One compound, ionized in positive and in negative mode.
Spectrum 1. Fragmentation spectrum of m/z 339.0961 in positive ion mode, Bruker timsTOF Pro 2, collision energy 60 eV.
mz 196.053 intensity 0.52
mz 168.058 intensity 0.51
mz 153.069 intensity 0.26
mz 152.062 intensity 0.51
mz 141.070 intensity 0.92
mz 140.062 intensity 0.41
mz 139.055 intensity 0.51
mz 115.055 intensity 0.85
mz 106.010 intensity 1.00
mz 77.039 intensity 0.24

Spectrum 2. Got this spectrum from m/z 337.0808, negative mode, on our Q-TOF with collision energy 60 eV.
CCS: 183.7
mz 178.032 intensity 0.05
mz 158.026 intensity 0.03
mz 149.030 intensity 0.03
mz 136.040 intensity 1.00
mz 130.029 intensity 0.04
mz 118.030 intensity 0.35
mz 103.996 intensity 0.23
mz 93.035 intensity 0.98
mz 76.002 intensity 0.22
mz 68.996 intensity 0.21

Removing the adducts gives 338.0888 from 339.0961 as [M+H]+; 338.0881 from 337.0808 as [M-H]-.
FORMULA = C16H13F3N2O3
FRAGMENTS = from the [M+H]+ precursor, 153.069 C12H9+; 152.062 C12H8+; 141.070 C11H9+; 140.062 C11H8+; 106.010 C3H2F2NO+
SMILES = NC(=O)c1ccc(Oc2ccc(C(=O)NCC(F)(F)F)cc2)cc1
